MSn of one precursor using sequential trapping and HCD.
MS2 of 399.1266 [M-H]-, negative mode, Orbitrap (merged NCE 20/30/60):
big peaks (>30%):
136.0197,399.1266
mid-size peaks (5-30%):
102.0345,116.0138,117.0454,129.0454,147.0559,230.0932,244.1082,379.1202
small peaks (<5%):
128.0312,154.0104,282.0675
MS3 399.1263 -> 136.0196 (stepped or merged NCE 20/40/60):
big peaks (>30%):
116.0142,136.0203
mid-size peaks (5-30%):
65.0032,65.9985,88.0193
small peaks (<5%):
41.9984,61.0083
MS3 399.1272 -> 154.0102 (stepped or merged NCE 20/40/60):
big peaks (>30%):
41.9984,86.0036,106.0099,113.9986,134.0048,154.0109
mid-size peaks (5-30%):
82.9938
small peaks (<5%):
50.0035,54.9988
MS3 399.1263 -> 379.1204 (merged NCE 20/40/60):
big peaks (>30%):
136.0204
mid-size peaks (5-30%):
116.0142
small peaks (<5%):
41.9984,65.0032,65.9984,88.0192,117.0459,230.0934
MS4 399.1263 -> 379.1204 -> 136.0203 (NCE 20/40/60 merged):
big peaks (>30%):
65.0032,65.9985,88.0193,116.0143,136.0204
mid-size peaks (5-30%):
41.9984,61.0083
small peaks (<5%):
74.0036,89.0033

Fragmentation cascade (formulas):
C20H17F2N4O3- -(FH)-> C20H16FN4O3- -(C13H13N3O2)-> C7H3FNO-
1. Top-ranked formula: C20H18F2N4O3
2. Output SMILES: O=C(Cn1nc(C(=O)N2CCOCC2)c2ccccc21)Nc1ccc(F)cc1F
3. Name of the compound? N-(2,4-DIFLUOROPHENYL)-2-[3-(MORPHOLINE-4-CARBONYL)-1H-INDAZOL-1-YL]ACETAMIDE
